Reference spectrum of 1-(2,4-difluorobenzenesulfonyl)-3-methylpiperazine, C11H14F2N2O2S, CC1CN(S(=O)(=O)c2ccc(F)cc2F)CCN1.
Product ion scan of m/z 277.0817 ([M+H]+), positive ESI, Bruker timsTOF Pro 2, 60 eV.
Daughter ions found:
70.065:3% "C4H8N+"
85.076:100% "C4H9N2+"
99.092:6% "C5H11N2+"
113.020:5% "C6H3F2+"
